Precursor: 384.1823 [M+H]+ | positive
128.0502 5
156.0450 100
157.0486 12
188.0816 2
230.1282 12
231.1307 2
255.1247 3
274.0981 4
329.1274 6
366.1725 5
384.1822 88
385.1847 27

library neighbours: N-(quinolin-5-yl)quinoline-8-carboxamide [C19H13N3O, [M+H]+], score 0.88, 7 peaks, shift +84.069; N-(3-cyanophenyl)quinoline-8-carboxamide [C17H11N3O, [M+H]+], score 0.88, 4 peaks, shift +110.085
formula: C23H21N5O
fragments: 366.1725 C23H20N5+, 329.1274 C19H15N5O+, 255.1247 C14H15N4O+, 156.0450 C10H6NO+, 128.0502 C9H6N+
smiles: O=C(Nc1ccc(-c2nnc3n2CCCCC3)cc1)c1cccc2cccnc12
name: N-(4-{5H,6H,7H,8H,9H-[1,2,4]triazolo[4,3-a]azepin-3-yl}phenyl)quinoline-8-carboxamide
instrument: Bruker timsTOF Pro 2
collision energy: 40 eV
ccs: 200.9
